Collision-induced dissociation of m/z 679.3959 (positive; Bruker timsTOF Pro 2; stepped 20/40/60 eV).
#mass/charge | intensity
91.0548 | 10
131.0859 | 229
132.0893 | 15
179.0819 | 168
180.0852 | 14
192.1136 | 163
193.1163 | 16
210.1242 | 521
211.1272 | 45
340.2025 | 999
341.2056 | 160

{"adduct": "[2M+H]+", "neutral_mass": "339.1947", "precursor_ion": "C40H51N6O4+", "fragments": "340.2025 C20H26N3O2+; 210.1242 C10H16N3O2+; 192.1136 C10H14N3O+; 179.0819 C9H11N2O2+; 131.0859 C10H11+", "formula": "C20H25N3O2", "rdbe": "10", "groups": "amide, benzene ring", "smiles": "CCc1n[nH]c(=O)c(C(=O)N(C)C2CCc3ccccc3C2)c1CC", "name": "5,6-diethyl-N-methyl-3-oxo-N-(1,2,3,4-tetrahydronaphthalen-2-yl)-2,3-dihydropyridazine-4-carboxamide"}
